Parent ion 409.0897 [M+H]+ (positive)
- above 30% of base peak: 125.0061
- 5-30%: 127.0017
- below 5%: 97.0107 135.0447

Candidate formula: C18H20N2O5S2
Annotate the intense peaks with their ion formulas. 125.0061 C6H5OS+
Mass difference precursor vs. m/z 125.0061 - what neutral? C12H16N2O4S
Calc. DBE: 10
Structure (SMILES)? Cc1ccsc1C(=O)N1CCN(S(=O)(=O)c2ccc3c(c2)OCCO3)CC1
MS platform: Bruker timsTOF Pro 2
Which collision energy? 40 eV
CCS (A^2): 193.2
